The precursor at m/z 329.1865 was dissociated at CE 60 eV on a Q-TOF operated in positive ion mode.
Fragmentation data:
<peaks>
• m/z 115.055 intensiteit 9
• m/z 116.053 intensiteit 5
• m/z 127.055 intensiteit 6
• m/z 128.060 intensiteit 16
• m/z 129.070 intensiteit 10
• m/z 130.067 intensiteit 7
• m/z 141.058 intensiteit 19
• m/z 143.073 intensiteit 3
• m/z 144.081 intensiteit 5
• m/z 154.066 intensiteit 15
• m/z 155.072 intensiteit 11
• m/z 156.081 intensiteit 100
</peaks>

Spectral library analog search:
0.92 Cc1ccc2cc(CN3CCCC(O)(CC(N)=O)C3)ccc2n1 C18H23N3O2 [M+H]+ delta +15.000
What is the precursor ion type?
[M+H]+
Based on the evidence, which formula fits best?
C19H24N2O3
Equivalents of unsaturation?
9
Which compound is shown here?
methyl 2-(3-{[(2-methylquinolin-6-yl)methyl]amino}oxan-3-yl)acetate
Candidate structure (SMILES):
COC(=O)CC1(NCc2ccc3nc(C)ccc3c2)CCCOC1
